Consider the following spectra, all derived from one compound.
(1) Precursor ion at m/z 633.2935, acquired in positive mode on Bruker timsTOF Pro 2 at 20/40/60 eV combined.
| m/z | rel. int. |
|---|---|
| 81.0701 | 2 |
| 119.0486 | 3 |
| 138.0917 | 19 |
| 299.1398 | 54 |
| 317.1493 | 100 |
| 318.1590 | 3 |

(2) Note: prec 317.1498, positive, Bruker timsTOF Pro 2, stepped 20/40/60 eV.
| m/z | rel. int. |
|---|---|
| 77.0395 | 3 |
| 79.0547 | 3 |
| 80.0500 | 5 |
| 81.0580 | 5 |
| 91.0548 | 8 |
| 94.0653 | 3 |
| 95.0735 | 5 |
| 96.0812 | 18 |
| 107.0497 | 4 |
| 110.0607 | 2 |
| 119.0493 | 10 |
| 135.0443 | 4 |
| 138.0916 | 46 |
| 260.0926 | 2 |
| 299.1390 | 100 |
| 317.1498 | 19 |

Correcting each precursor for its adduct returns 316.1431 from 633.2935 as [2M+H]+; 316.1425 from 317.1498 as [M+H]+.
1. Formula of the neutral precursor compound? C17H20N2O4
2. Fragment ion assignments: from the [2M+H]+ precursor, 317.1493 C17H21N2O4+, 299.1398 C17H19N2O3+, 138.0917 C8H12NO+, 119.0486 C8H7O+
3. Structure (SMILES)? CCC(NC(=O)Cc1ccc(C(=O)O)cc1)c1c(C)noc1C
4. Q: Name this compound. 4-({[1-(3,5-dimethyl-1,2-oxazol-4-yl)propyl]carbamoyl}methyl)benzoic acid
